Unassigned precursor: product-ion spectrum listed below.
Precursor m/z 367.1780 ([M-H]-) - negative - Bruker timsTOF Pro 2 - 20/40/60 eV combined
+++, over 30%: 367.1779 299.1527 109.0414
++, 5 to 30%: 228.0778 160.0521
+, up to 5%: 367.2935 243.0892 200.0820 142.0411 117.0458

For [M-H]- the neutral molecule weighs 367.1780 + 1.0073 = 368.1853.
60 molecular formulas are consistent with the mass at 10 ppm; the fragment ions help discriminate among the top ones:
C13H24N10OS -0.7 ppm, 100%
C20H24N4O3 +1.2 ppm, 100%
C18H29N2O4P -3.3 ppm, 100%
C15H25ClN8O +3.5 ppm, 100%
Candidate C20H24N4O3 preferred (+1.2 ppm, RDBE 11); candidates such as C13H24N10OS achieve the same coverage only with more heteroatom kinds.
Working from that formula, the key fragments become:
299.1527 C16H19N4O2-, loss of C4H4O
228.0778 C12H10N3O2-, loss of C8H13NO
160.0521 C8H6N3O-, loss of C12H17NO2
109.0414 C5H5N2O-, loss of C15H18N2O2
Here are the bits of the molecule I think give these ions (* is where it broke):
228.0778 *NC(=O)c1cccc(-c2noc(C3CC3)n2)c1
109.0414 *c1noc(C2CC2)n1
Which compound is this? N-(1-tert-butyl-5-oxopyrrolidin-3-yl)-3-(5-cyclopropyl-1,2,4-oxadiazol-3-yl)benzamide, C20H24N4O3, SMILES CC(C)(C)N1CC(NC(=O)c2cccc(-c3noc(C4CC4)n3)c2)CC1=O.
